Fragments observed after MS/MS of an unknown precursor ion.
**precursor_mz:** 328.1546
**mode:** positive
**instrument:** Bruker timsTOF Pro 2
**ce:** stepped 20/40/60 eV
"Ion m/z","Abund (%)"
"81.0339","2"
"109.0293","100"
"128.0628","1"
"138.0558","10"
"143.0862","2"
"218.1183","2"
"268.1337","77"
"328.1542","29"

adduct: [M+H]+
formula: C19H21NO4
smiles: COC(=O)C1(c2ccccc2)CCN(C(=O)c2occc2C)CC1
name: methyl 1-(3-methylfuran-2-carbonyl)-4-phenylpiperidine-4-carboxylate
